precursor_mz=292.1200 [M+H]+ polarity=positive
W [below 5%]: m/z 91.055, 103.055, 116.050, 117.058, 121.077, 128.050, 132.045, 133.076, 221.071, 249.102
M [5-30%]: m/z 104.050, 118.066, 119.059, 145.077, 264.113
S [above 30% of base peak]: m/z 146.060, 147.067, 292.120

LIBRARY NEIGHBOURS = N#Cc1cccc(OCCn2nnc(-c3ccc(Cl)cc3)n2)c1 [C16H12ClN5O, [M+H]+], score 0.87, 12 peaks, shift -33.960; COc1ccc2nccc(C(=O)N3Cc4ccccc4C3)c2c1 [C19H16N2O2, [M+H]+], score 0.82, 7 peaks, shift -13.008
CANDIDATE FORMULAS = C16H13N5O (+2.5 ppm), C15H18ClN3O (-3.8 ppm), C6H19F2N7S2 (+5.4 ppm); 28 CHNOPSFCl formulas within 10 ppm
FORMULA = C16H13N5O
SMILES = N#Cc1cccc(OCCn2nnc(-c3ccccc3)n2)c1
INSTRUMENT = Bruker timsTOF Pro 2
COLLISION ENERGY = 20 eV
CCS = 166.0
